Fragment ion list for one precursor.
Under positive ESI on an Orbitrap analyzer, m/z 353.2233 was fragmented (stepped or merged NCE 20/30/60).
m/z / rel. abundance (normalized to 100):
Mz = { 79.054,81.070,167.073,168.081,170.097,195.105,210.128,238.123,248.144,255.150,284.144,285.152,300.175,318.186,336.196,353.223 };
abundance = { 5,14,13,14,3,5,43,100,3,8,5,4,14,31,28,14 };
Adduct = [M+H]+
Formula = C22H28N2O2
Groups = amide, alcohol, aniline nitrogen, benzene ring
Name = Grp94 Inhibitor-1
Smiles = CC(C)c1ccc(-c2ccc(NC3CCC(O)CC3)c(C(N)=O)c2)cc1
